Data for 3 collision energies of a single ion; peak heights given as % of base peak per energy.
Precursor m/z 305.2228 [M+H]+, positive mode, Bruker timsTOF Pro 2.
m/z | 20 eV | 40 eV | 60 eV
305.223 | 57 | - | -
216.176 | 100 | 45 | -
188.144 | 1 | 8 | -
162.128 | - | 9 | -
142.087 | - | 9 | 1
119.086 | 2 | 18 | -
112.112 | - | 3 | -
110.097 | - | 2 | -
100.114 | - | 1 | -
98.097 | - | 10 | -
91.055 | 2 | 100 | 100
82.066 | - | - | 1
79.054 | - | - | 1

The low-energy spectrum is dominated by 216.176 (C15H22N+), the high-energy spectrum by 91.055 (C7H7+).
1. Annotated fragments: 216.176 C15H22N+; 119.086 C9H11+; 91.055 C7H7+
2. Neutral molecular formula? C18H28N2O2
3. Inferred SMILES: CC(CN1CCCC(N(C)CC(=O)O)CC1)c1ccccc1
